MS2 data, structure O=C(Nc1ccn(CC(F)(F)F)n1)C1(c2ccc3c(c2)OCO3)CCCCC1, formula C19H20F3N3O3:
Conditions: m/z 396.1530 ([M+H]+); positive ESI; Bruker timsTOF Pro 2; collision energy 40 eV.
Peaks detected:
81.070 8 C6H9+
109.065 4
135.045 100
145.066 4
166.060 26 C5H7F3N3+
172.033 3
173.097 14
176.044 3 C6H5F3N3+
192.039 37 C6H5F3N3O+
203.108 47
246.123 5
256.107 18 C14H14N3O2+
274.118 18
Collision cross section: 191.8
